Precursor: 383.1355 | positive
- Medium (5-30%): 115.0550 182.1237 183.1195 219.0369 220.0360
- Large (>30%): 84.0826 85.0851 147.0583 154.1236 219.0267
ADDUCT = [M+H]+
CANDIDATE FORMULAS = C21H28Cl2S (-1.7 ppm), C16H22ClF3N2O3 (+2.9 ppm), C18H23ClN2O5 (-3.5 ppm), C10H23ClF3N6O2P (+5.6 ppm); 137 CHNOPSFCl formulas within 10 ppm
FORMULA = C18H23ClN2O5
FRAGMENTS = 154.1236 C9H16NO+, 84.0826 C5H10N+
DIAGNOSTIC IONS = 84.0826 = tetrahydropyridinium (piperidine type)
GROUPS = carboxylic acid; amide; benzene ring; piperidine; aryl chloride
SMILES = CCCC(=O)N1CCCCC1C(=O)Nc1ccc(OCC(=O)O)c(Cl)c1
INSTRUMENT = Bruker timsTOF Pro 2
COLLISION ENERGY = stepped 20/40/60 eV
CCS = 192.5
